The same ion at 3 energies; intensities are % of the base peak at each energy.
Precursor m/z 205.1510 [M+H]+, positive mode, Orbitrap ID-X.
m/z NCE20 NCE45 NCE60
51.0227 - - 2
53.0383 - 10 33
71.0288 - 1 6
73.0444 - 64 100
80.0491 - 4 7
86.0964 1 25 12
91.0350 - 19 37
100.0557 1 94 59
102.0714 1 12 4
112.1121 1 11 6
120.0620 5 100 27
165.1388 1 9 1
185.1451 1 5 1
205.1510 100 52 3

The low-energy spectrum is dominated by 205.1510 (C10H19F2N2+), the high-energy spectrum by 73.0444 (C4H6F+).
Label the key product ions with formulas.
120.0620 C5H8F2N+, 112.1121 C7H14N+, 102.0714 C5H9FN+, 100.0557 C5H7FN+, 91.0350 C4H5F2+, 86.0964 C5H12N+, 73.0444 C4H6F+, 53.0383 C4H5+
Which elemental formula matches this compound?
C10H18F2N2
Molecule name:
3',3'-Difluoro-1,4'-bipiperidine
Which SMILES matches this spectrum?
FC1(F)CNCCC1N1CCCCC1
